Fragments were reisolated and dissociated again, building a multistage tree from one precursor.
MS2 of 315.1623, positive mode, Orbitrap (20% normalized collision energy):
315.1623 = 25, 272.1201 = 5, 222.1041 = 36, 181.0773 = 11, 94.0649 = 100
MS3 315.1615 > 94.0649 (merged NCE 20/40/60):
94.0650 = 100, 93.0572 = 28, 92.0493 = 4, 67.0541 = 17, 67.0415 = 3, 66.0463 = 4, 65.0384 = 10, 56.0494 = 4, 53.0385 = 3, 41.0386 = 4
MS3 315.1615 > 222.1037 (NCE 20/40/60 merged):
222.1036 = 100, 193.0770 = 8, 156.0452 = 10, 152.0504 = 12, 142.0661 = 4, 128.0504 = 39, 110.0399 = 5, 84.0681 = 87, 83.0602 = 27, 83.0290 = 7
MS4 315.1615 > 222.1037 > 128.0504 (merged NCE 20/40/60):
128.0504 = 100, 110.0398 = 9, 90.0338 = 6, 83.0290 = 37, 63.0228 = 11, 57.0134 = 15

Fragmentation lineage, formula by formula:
C17H20FN4O+ -(C11H12FN3O)-> C6H8N+
C17H20FN4O+ -(C6H7N)-> C11H13FN3O+
Adduct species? [M+H]+
State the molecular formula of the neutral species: C17H19FN4O
Molecular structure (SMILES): Cc1nc(C(=O)N2CCN(Cc3cccnc3)CC2)ccc1F
